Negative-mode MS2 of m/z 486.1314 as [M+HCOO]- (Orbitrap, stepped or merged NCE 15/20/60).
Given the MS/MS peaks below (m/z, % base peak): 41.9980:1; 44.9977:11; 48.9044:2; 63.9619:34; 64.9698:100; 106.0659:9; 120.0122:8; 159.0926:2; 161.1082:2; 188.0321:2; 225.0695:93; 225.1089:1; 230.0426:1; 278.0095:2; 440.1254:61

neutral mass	441.1334
precursor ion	C21H23F3N3O5S-
fragments	440.1254 C20H21F3N3O3S-; 64.9698 HO2S-; 63.9619 O2S-
neutral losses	CH2O2 (formic acid from the adduct) to 440.1254
formula	C20H22F3N3O3S
rdbe	10
groups	amide; aniline nitrogen; sulfonamide; benzene ring; piperazine; trifluoromethyl
smiles	O=C(NCCS(=O)(=O)N1CCN(c2ccccc2)CC1)c1ccccc1C(F)(F)F
